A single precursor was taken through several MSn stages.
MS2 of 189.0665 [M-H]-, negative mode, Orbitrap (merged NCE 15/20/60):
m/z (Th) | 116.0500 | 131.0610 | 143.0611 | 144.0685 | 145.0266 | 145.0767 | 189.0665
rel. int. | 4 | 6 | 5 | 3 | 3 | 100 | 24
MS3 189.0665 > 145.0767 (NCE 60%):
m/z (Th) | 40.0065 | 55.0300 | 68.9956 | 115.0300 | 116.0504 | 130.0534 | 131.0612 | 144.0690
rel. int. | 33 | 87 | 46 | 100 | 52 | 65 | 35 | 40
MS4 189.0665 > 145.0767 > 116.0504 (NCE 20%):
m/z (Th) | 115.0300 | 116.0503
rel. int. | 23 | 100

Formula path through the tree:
C10H9N2O2- -(CO2)-> C9H9N2- -(CH3N)-> C8H6N-
Give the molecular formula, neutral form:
C10H10N2O2
Canonical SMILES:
Cc1ccc2ncn(CC(=O)O)c2c1
